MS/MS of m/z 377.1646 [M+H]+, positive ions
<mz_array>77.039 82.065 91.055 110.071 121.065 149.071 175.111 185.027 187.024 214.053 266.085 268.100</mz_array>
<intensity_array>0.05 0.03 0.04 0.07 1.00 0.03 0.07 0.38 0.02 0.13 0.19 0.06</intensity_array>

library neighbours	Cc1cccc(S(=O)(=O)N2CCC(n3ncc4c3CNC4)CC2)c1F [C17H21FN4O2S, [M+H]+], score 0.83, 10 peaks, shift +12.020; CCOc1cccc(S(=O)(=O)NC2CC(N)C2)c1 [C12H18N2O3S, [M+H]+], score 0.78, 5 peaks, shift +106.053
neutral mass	376.1569
formula	C18H24N4O3S
rdbe	9
smiles	CCOc1cccc(S(=O)(=O)N2CCC(n3ncc4c3CNC4)CC2)c1
instrument	Bruker timsTOF Pro 2
collision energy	40 eV
ccs	187.6
